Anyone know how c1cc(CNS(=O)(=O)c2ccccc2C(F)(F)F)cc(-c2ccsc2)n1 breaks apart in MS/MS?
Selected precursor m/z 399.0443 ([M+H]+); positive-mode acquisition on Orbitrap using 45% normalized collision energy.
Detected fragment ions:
M/Z|RelativeIntensity|ion
161.0293|6|C9H7NS+
162.0371|3|C9H8NS+
189.0480|100|C10H9N2S+
190.0557|7|C10H10N2S+
